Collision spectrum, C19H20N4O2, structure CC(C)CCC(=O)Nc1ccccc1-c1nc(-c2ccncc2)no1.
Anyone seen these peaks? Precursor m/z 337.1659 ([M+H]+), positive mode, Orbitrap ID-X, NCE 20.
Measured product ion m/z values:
337.166	999
223.054	27
217.133	43
174.127	40
138.054	39
112.112	82
